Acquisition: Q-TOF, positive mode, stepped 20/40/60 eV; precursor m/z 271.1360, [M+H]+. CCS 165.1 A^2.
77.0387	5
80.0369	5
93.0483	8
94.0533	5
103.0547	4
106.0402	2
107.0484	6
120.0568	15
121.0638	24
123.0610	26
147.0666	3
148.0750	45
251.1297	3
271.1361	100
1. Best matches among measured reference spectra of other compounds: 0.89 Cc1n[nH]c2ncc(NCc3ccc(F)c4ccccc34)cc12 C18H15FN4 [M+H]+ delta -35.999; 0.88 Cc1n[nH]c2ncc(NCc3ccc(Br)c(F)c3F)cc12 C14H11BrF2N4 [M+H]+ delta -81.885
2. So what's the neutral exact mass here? 270.1281
3. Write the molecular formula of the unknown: C15H15FN4
4. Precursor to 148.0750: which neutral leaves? C8H8F
5. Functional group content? benzene ring; pyridine; pyrazole; aryl fluoride
6. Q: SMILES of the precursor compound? N(Cc1cc(C)ccc1F)c1cnc2n[nH]c(C)c2c1
